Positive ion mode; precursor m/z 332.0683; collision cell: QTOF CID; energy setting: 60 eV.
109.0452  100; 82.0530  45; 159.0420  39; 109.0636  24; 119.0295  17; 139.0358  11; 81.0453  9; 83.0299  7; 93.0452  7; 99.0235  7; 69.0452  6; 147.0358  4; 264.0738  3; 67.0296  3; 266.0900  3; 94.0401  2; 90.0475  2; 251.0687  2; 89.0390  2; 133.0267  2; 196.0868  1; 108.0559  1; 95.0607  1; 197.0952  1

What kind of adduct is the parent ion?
[M+H]+
Formula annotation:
C13H12F3N3O2S
Detected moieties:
sulfonamide, benzene ring, pyrimidine, trifluoromethyl
Propose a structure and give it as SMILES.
Cc1ccnc(NS(=O)(=O)c2ccc(C(F)(F)F)cc2C)n1
